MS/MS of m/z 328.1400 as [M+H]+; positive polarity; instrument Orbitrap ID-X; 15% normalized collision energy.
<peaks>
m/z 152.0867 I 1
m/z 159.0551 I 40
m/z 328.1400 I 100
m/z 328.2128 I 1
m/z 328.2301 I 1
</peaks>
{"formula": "C16H17N5O3", "fragments": "159.0551 C9H7N2O+", "smiles": "CN1C(=O)NC2(CCN(C(=O)c3ccc4c(c3)ncn4C)C2)C1=O"}
